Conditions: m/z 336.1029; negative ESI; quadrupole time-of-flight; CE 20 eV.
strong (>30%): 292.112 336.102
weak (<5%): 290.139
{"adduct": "[M-H]-", "formula": "C15H19N3O4S", "fragments": "292.112 C14H18N3O2S-", "neutral_losses": "CO2 (carbon dioxide) to 292.112", "smiles": "Cc1cc(C)c(C(=O)O)c(NS(=O)(=O)c2cn(C(C)C)cn2)c1"}
